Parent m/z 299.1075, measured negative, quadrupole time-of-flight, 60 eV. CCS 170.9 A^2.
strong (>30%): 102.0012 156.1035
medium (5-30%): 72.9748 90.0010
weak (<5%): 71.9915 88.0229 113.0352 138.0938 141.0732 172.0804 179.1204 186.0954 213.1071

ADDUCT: [M-H]-
FORMULA: C13H20N2O4S
SMILES: N(C(=O)CN1CSCC1=O)C1(C(=O)O)CCC(C)CC1
